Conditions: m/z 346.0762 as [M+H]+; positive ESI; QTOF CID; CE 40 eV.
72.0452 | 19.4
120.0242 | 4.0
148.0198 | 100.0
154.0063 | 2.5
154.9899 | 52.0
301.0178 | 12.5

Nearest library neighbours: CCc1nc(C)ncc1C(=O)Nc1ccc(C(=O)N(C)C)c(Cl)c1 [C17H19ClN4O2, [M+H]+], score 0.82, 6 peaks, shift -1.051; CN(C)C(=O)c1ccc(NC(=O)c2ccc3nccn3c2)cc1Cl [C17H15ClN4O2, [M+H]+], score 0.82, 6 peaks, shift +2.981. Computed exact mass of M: 345.0680. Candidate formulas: C17H13ClFN3O2 (+2.6 ppm), C10H7F4N9O (-5.9 ppm), C19H12N3O2P (+6.4 ppm); 94 CHNOPSFCl formulas within 10 ppm. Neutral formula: C17H13ClFN3O2. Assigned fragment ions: 301.0178 C15H7ClFN2O2+, 148.0198 C8H3FNO+, 72.0452 C3H6NO+. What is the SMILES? CN(C)C(=O)c1ccc(NC(=O)c2ccc(F)c(C#N)c2)cc1Cl.
